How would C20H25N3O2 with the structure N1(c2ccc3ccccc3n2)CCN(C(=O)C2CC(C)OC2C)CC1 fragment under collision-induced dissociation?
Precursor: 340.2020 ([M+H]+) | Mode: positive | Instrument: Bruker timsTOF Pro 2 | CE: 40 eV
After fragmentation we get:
| m/e | norm. int. |
| ----- | ----- |
| 83.0483 | 100 |
| 123.0920 | 10 |
| 126.0942 | 17 |
| 169.0764 | 10 |
| 171.0918 | 100 |
| 197.1071 | 68 |
| 214.1337 | 65 |
CCS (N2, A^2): 182.7
